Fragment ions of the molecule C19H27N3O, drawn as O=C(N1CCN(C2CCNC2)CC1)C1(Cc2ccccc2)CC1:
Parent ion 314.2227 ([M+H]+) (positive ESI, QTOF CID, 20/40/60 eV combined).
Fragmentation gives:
Intense (over 30%)	91.054 [C7H7+]	131.086 [C10H11+]	159.081 [C11H11O+]	314.223 [C19H28N3O+]
Moderate (5 to 30%)	103.054 [C8H7+]	116.062 [C9H8+]	117.070 [C9H9+]	129.070 [C10H9+]
Collision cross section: 173.2
